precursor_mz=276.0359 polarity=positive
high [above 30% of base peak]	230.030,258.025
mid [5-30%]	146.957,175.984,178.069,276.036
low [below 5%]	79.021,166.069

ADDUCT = [M+H]+
NEUTRAL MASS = 275.0286
FORMULA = C10H13NO4S2
FRAGMENTS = 258.025 C10H12NO3S2+, 230.030 C9H12NO2S2+, 175.984 C5H6NO2S2+, 146.957 C4H3O2S2+
SMILES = O=C(O)C1CCCN(S(=O)(=O)c2cccs2)C1
INSTRUMENT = Orbitrap ID-X
COLLISION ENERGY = NCE 20
